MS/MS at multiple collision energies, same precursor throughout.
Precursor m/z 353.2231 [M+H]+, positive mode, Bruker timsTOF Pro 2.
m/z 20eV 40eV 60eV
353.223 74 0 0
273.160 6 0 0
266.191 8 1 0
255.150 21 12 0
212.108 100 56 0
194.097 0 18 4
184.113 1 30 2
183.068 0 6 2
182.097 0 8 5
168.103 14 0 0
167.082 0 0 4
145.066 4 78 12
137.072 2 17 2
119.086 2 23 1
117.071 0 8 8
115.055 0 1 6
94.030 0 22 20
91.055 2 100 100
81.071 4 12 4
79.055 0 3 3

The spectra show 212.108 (C14H14NO+) as the strongest signal at low energy, with 91.055 (C7H7+) taking its place at high energy.
Q: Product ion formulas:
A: 255.150 C16H19N2O+, 212.108 C14H14NO+, 194.097 C14H12N+, 184.113 C13H14N+, 168.103 C9H14NO2+, 137.072 C7H9N2O+, 119.086 C9H11+, 94.030 C5H4NO+
Q: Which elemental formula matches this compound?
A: C22H28N2O2
Q: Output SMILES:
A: c1cc(C(=O)N2CCOCC23CCCC3)n(C(C)Cc2ccccc2)c1
